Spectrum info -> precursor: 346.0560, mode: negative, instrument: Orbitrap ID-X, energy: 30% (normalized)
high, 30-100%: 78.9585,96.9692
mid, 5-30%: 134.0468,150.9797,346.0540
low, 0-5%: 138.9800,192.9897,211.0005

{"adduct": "[M-H]-", "neutral_mass": "347.0631", "formula": "C10H14N5O7P", "fragments": "150.9797 C3H4O5P-; 134.0468 C5H4N5-; 96.9692 H2O4P-; 78.9585 O3P-", "diagnostic_ions": "134.0468 = deprotonated adenine; 96.9692 = dihydrogen phosphate; 78.9585 = metaphosphate", "class": "Purine nucleotides / Purine ribonucleotides", "np_class": "Carbohydrates; Nucleosides; Purine nucleos(t)ides", "smiles": "Nc1ncnc2c1ncn2C1OC(COP(=O)(O)O)C(O)C1O", "name": "5'-adenylic acid"}
